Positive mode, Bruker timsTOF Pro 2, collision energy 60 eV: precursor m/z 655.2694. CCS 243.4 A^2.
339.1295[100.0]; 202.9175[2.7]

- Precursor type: [2M+Na]+
- Mass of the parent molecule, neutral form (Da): 316.1399
- Anyone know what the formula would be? C15H19F3N2O2
